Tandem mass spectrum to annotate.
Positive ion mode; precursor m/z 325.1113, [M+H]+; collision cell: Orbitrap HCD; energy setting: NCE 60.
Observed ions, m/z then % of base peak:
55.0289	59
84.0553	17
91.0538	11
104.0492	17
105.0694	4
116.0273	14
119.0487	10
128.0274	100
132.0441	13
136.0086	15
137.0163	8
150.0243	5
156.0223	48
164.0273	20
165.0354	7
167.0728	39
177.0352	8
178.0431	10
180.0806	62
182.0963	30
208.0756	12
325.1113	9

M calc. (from [M+H]+): 325.1113 - 1.0073 = 324.1040 Da
29 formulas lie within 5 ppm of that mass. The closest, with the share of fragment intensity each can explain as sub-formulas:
C17H16N4OS -1.4 ppm, 100%
C11H15F3N4O4 -1.6 ppm, 89%
C9H18ClFN8S -2.3 ppm, 90%
C12H19F2N2O4P -3.2 ppm, 88%
C14H17FN4O2S -4.9 ppm, 98%
Candidate C17H16N4OS preferred (-1.4 ppm, RDBE 12); candidates such as C14H17FN4O2S achieve the same coverage only with more heteroatom kinds.
Fragment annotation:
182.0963 C13H12N+, loss of C4H5N3OS
180.0806 C13H10N+, loss of C4H7N3OS
167.0728 C12H9N+, loss of C5H8N3OS
156.0223 C5H6N3OS+, loss of C12H11N
132.0441 C8H6NO+, loss of C9H11N3S
128.0274 C4H6N3S+, loss of C13H11NO
116.0273 C3H6N3S+, loss of C14H11NO
104.0492 C7H6N+, loss of C10H11N3OS
84.0553 C3H6N3+, loss of C14H11NOS
Pieces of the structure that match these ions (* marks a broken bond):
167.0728 *N(c1ccccc1)c1ccccc1
156.0223 *C(=O)CSc1nncn1C
128.0274 *CSc1nncn1C
116.0273 *Sc1nncn1C
Result: 2-[(4-methyl-4H-1,2,4-triazol-3-yl)sulfanyl]-N,N-diphenylacetamide | C17H16N4OS | Cn1cnnc1SCC(=O)N(c1ccccc1)c1ccccc1
